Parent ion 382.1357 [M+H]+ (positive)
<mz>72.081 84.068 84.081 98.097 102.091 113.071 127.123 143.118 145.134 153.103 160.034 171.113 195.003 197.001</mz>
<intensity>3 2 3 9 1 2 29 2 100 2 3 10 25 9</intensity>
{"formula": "C18H24ClN3O2S", "fragments": "195.003 C10H8ClS+; 145.134 C7H17N2O+; 127.123 C7H15N2+", "groups": "alcohol; tertiary amine; urea; benzene ring; piperazine; thiophene; aryl chloride", "smiles": "Clc1ccc2sc(CNC(=O)N3CCN(CC(C)O)CC3)c(C)c2c1", "instrument": "Bruker timsTOF Pro 2", "collision_energy": "40 eV", "ccs": "183.7"}
